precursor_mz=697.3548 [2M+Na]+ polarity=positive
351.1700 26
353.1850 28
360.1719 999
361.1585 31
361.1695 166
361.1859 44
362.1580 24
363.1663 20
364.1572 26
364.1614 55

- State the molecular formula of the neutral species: C17H27N3O2S
- Major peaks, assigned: 360.1719 C17H27N3NaO2S+
- Instrument: Bruker timsTOF Pro 2
- CE: 40 eV
- CCS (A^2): 265.2
